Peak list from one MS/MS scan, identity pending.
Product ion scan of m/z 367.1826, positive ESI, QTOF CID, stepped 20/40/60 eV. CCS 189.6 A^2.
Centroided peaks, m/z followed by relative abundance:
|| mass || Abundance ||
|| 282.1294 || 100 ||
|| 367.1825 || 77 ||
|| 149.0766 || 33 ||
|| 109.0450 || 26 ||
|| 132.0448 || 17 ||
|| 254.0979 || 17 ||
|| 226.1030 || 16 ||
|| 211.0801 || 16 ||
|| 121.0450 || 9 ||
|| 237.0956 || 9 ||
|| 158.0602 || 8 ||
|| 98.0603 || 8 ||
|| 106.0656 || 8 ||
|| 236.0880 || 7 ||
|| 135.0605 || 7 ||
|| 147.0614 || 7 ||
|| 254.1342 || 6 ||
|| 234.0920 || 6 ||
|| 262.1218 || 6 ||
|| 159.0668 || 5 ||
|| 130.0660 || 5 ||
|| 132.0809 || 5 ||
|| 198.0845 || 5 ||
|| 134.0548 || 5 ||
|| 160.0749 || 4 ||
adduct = [M+H]+
formula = C22H23FN2O2
smiles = O=C1CCCN1Cc1cccc(NC(=O)C2(c3cccc(F)c3)CCC2)c1
